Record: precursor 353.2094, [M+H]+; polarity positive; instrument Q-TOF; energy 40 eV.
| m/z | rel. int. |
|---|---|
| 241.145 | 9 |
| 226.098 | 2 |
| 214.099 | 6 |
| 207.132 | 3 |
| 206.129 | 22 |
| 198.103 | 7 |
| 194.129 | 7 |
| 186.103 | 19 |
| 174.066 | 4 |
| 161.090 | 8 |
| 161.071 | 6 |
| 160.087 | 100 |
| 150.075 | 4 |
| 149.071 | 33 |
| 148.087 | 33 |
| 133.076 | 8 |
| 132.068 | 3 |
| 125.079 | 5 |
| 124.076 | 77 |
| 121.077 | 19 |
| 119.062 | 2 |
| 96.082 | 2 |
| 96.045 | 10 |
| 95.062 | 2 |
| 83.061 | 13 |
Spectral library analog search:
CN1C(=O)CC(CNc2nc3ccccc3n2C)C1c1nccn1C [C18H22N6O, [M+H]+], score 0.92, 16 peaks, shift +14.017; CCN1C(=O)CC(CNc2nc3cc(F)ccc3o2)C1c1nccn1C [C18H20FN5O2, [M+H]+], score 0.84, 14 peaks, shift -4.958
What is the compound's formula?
C19H24N6O
SMILES:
CCN1C(=O)CC(CNc2nc3ccccc3n2C)C1c1nccn1C
